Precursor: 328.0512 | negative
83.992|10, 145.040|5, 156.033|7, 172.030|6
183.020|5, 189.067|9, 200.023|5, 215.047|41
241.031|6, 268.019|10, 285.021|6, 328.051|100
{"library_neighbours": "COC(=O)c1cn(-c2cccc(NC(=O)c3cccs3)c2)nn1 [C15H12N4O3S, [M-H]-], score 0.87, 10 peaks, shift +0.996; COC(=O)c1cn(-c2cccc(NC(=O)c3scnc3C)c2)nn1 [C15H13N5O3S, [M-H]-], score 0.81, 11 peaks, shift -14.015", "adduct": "[M-H]-", "formula": "C14H11N5O3S", "precursor_ion": "C14H10N5O3S-", "fragments": "183.020 C10H3N2O2-, 83.992 C3H2NS-", "smiles": "COC(=O)c1cn(-c2cccc(NC(=O)c3cscn3)c2)nn1", "name": "methyl 1-[3-(1,3-thiazole-4-amido)phenyl]-1H-1,2,3-triazole-4-carboxylate", "instrument": "Bruker timsTOF Pro 2", "collision_energy": "stepped 20/40/60 eV", "ccs": "180.9"}
